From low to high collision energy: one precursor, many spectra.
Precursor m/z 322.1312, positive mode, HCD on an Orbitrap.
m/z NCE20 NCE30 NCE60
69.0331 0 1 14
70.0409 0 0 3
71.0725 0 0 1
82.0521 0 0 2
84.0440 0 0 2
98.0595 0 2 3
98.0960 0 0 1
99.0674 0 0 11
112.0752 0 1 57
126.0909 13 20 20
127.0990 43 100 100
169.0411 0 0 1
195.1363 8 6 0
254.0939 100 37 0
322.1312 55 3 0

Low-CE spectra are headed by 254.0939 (C13H17ClNO2+); high-CE spectra are headed by 127.0990 (C7H13NO+).
1. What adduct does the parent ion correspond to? [M+H]+
2. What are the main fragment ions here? 254.0939 C13H17ClNO2+; 127.0990 C7H13NO+; 126.0909 C7H12NO+; 112.0752 C6H10NO+; 99.0674 C5H9NO+; 69.0331 C4H5O+
3. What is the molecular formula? C16H20ClN3O2
4. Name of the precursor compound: 2-(4-chlorophenoxy)-N-[3-(1H-imidazol-1-yl)propyl]-2-methylpropanamide
5. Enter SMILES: CC(C)(Oc1ccc(Cl)cc1)C(=O)NCCCn1ccnc1
